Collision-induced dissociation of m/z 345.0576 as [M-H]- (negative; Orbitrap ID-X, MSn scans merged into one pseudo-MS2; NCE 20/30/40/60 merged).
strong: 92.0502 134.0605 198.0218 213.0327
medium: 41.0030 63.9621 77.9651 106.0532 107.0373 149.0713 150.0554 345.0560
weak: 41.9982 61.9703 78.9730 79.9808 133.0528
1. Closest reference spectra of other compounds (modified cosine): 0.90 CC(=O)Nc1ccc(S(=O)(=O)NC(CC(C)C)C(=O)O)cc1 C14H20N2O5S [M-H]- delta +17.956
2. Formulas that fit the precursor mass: C9H14F3N4O5P (-1.5 ppm), C13H18N2O5S2 (-2.4 ppm), C12H18Cl2F2N2O3 (-4.0 ppm); 57 CHNOPSFCl formulas within 5 ppm
3. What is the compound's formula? C13H18N2O5S2
4. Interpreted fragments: 213.0327 C8H9N2O3S-; 198.0218 C8H8NO3S-; 134.0605 C8H8NO-; 92.0502 C6H6N-; 78.9730 HNO2S-; 77.9651 NO2S-; 63.9621 O2S-; 41.0030 C2HO-
5. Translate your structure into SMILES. CSCCC(NS(=O)(=O)c1ccc(NC(C)=O)cc1)C(=O)O
